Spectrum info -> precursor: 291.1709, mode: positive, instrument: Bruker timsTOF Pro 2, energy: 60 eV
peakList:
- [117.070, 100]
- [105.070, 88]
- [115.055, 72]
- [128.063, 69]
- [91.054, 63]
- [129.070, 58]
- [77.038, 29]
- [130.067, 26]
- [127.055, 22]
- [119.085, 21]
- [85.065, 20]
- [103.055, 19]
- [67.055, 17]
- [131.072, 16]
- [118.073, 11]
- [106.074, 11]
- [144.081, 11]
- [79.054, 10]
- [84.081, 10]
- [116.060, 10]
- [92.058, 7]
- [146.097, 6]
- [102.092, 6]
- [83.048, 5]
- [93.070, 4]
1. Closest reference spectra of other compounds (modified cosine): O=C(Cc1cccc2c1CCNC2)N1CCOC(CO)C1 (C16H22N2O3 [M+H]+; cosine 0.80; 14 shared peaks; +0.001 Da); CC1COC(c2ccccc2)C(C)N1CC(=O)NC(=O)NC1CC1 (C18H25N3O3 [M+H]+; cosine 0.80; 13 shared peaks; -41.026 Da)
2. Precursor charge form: [M+H]+
3. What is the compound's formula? C16H22N2O3
4. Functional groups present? urea; benzene ring
5. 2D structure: O=C(NCC1CCCO1)NCC1Cc2ccccc2CO1
